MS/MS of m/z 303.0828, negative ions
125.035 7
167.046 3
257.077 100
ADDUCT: [M+HCOO]-
NEUTRAL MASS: 258.0852
CANDIDATE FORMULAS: C19H11F (+0.5 ppm), C11H12F6 (+1.1 ppm), C8H16F2N2O3S (-1.4 ppm), C10H14N2O6 (-2.3 ppm), C6H10F4N6O (-2.4 ppm); 13 CHNOPSFCl formulas within 5 ppm
FORMULA: C10H14N2O6
NP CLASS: Carbohydrates; Nucleosides
SMILES: Cc1cn(C2OC(CO)C(O)C2O)c(=O)[nH]c1=O
NAME: 5-Methyluridine
REPORTED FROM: Ctenodiscus crispatus
INSTRUMENT: Orbitrap ID-X
COLLISION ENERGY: 15% (normalized)
